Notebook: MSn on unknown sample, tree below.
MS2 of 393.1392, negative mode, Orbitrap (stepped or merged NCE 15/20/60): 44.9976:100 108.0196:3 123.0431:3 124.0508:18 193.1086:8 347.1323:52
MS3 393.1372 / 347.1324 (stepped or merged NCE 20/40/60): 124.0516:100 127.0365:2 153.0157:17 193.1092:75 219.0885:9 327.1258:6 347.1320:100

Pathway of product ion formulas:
C18H19F2N4O4-, minus CH2O2 gives C17H17F2N4O2-
Question: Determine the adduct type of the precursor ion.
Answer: [M+HCOO]-
Question: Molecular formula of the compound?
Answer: C17H18F2N4O2
Question: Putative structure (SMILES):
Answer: c1cc(CC(=O)N2CCC(n3cc(NC(C)=O)cn3)C2)c(F)cc1F
